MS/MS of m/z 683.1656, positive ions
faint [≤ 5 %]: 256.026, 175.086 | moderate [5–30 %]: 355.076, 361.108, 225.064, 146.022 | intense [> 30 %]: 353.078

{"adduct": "[2M+Na]+", "formula": "C16H15ClN4O2", "smiles": "O=C(Nc1ncccc1Cl)C1CCCN1C(=O)c1ccccn1", "instrument": "Bruker timsTOF Pro 2", "collision_energy": "60 eV", "ccs": "248.6"}
